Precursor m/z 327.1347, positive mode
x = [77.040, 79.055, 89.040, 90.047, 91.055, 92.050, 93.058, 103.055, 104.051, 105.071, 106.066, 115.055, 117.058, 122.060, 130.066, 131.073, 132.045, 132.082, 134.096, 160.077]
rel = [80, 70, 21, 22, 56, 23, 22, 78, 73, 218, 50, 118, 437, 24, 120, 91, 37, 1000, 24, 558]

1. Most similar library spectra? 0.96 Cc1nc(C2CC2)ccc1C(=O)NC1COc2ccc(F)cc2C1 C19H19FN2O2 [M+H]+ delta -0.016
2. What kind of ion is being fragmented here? [M+H]+
3. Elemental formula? C18H18N2O4
4. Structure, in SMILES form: c1(C)nc(C2CC2)ccc1C(=O)N1CCc2occc2C1C(=O)O
5. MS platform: Bruker timsTOF Pro 2
6. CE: 60 eV
7. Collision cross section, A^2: 177.7
